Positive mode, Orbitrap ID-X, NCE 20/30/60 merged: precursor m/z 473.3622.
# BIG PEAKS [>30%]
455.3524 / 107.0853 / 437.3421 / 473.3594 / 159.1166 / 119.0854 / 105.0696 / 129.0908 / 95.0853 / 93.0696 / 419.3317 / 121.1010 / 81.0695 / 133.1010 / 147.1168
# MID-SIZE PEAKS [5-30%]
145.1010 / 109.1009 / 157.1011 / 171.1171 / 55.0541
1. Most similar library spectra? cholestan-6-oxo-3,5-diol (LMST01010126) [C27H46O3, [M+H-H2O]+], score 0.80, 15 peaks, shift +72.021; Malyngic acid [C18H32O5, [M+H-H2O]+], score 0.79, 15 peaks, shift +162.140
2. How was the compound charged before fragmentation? [M+H-2H2O]+
3. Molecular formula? C30H52O6
4. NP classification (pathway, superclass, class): Terpenoids > Triterpenoids
5. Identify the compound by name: Fasciculol C
6. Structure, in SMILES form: CC(C)(O)C(O)CCC(CO)C1CCC2(C)C3=C(CC(O)C12C)C1(C)CC(O)C(O)C(C)(C)C1CC3
7. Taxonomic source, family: Strophariaceae
